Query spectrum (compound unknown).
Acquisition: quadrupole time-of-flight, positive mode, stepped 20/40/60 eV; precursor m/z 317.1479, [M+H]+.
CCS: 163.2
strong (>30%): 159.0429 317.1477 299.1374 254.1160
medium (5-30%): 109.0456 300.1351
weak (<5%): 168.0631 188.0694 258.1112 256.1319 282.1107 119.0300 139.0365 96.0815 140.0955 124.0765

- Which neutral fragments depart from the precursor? H2O (water) to 299.1374
- Which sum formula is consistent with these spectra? C15H19F3N2O2
- Annotated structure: NC(=O)CC1(O)CCCN(Cc2ccccc2C(F)(F)F)C1
- Identify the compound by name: 2-(3-hydroxy-1-{[2-(trifluoromethyl)phenyl]methyl}piperidin-3-yl)acetamide
